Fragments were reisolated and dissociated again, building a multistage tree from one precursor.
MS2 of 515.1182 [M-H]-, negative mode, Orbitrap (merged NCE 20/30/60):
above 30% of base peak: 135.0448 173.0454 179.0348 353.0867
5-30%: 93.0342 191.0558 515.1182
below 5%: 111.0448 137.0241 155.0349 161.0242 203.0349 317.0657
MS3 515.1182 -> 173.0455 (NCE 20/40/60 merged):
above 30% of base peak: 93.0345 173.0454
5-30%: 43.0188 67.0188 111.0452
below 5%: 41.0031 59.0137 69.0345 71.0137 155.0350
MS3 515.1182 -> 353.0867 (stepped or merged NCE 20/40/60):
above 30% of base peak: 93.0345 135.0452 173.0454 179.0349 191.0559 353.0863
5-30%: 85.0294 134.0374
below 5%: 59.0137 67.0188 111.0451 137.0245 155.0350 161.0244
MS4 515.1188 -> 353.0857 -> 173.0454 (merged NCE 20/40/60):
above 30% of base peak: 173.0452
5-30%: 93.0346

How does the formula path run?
C25H23O12- -(C18H14O7)-> C7H9O5-
C25H23O12- -(C9H6O3)-> C16H17O9- -(C9H8O4)-> C7H9O5-
Which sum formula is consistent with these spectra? C25H24O12. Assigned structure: O=C(C=Cc1ccc(O)c(O)c1)OC1CC(O)(C(=O)O)CC(O)C1OC(=O)C=Cc1ccc(O)c(O)c1. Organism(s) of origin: Ipomoea batatas, Cynara cardunculus, Coffea canephora, Coffea arabica and 35 more.
